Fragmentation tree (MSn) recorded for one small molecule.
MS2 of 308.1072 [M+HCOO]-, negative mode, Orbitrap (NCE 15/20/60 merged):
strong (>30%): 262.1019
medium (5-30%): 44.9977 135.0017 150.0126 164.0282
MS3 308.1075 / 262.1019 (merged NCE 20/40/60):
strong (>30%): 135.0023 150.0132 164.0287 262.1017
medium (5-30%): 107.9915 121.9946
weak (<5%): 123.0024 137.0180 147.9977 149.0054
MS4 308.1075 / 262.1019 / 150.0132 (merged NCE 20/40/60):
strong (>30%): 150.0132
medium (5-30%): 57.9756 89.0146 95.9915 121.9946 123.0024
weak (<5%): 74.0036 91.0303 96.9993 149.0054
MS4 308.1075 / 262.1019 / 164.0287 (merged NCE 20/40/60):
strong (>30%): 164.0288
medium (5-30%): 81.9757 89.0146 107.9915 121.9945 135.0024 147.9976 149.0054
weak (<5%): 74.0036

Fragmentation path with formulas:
C14H18N3O3S-, minus CH2O2 gives C13H16N3OS-, minus C7H12O gives C6H4N3S-
C14H18N3O3S-, minus CH2O2 gives C13H16N3OS-, minus C6H10O gives C7H6N3S-
FORMULA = C13H17N3OS
SMILES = OC1(CNc2ncnc3sccc23)CCCCC1
